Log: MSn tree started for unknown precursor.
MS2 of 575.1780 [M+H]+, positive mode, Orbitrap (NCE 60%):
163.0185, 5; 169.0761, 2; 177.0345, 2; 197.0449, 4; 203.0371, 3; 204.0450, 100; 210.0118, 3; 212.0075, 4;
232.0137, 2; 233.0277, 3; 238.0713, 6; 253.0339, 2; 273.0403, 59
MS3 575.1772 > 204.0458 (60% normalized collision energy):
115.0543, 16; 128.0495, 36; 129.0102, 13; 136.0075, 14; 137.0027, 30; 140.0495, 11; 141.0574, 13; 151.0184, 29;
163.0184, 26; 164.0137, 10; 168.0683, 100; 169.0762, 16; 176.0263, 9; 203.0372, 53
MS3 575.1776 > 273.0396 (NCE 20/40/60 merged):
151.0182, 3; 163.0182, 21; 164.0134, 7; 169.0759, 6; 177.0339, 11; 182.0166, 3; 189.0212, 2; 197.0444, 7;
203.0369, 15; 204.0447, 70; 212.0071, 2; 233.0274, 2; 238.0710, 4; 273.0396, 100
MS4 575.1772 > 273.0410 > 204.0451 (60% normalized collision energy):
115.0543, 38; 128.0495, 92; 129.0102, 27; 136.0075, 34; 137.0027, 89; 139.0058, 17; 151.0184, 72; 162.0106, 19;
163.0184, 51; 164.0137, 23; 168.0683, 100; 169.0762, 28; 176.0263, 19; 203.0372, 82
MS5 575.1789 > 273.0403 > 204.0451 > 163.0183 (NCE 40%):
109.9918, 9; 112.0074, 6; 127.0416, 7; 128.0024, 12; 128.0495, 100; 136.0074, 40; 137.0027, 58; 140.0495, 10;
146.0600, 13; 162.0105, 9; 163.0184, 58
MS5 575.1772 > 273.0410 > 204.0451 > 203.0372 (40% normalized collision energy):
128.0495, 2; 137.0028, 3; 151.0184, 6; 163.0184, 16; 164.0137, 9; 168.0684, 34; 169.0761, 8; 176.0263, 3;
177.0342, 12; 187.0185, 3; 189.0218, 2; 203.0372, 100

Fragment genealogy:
C27H27ClF3N6O3+ -(C15H18N4O3)-> C12H9ClF3N2+ -(CF3)-> C11H9ClN2+ -(C2H3N)-> C9H6ClN+
Write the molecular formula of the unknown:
C27H26ClF3N6O3
Q: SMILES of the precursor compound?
CCOC(=O)C(N)Cc1ccc(-c2cc(OC(c3ccc(Cl)cc3-n3ccc(C)n3)C(F)(F)F)nc(N)n2)cc1
Which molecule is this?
Telotristat ethyl
